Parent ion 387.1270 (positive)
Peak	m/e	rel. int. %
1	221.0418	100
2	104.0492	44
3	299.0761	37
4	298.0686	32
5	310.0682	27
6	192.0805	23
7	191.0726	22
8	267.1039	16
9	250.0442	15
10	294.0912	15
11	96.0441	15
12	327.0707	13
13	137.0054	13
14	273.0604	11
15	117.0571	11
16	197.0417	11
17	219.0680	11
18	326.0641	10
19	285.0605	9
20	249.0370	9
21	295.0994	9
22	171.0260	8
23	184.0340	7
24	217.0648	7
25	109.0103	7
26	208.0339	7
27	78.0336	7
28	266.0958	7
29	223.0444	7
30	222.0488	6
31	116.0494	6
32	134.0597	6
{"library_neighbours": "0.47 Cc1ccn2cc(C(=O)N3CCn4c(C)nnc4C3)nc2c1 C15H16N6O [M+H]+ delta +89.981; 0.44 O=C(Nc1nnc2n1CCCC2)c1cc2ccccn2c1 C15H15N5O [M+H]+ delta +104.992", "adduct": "[M+H]+", "formula": "C22H18N4OS", "fragments": "250.0442 C14H8N3S+; 137.0054 C7H5OS+; 134.0597 C8H8NO+; 117.0571 C8H7N+; 116.0494 C8H6N+; 109.0103 C6H5S+; 104.0492 C7H6N+; 78.0336 C5H4N+", "rdbe": "16", "class": "Aryl thioethers", "smiles": "CNC(=O)c1ccccc1Sc1ccc2c(C=Cc3ccccn3)n[nH]c2c1", "name": "Axitinib", "instrument": "Orbitrap ID-X", "collision_energy": "NCE 60"}
